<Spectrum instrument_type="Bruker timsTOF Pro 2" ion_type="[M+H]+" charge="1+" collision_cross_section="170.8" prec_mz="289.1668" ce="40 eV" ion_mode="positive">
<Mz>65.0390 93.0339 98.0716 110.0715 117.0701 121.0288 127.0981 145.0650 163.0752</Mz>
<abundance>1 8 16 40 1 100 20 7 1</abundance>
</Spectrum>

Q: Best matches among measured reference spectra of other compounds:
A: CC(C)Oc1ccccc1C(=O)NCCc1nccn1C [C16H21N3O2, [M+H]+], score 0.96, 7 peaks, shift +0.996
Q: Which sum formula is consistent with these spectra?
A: C15H20N4O2
Q: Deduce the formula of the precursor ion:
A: C15H21N4O2+
Q: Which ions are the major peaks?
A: 145.0650 C10H9O+; 127.0981 C5H11N4+; 121.0288 C7H5O2+; 110.0715 C5H8N3+; 98.0716 C4H8N3+; 93.0339 C6H5O+
Q: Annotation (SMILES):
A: CC(C)Oc1ccccc1C(=O)NCCc1nncn1C
Q: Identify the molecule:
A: N-[2-(4-methyl-4H-1,2,4-triazol-3-yl)ethyl]-2-(propan-2-yloxy)benzamide
